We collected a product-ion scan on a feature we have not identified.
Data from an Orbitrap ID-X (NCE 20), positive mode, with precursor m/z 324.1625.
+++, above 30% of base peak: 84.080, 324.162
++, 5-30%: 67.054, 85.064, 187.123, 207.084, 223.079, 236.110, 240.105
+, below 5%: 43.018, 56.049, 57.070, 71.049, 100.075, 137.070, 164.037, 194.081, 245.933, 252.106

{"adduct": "[M+H]+", "formula": "C17H25NO3S", "name": "4-cyclohexyl-N-(tetrahydro-2-furanylmethyl)benzenesulfonamide", "smiles": "O=S(=O)(NCC1CCCO1)c1ccc(C2CCCCC2)cc1"}
